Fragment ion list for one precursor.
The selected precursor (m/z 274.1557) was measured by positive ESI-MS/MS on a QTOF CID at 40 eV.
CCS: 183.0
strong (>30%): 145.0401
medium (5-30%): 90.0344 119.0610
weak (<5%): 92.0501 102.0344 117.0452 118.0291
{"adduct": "[M+H]+", "formula": "C15H19N3O2", "smiles": "c1cc(C#N)ccc1NC(=O)C(=O)NC(C)C(C)(C)C"}
